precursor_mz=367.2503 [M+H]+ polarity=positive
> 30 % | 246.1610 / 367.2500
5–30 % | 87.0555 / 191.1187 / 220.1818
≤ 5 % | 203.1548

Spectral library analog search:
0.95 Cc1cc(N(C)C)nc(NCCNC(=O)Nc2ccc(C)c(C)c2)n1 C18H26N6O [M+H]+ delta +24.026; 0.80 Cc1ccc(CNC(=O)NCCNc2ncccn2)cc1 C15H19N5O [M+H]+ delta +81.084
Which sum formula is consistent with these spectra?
C22H30N4O
What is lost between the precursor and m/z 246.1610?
C8H11N
Annotated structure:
Cc1cccc(N2CCN(CCNC(=O)NC(C)c3ccccc3)CC2)c1
Which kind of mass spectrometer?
Bruker timsTOF Pro 2
Energy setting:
20 eV
CCS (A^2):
198.9
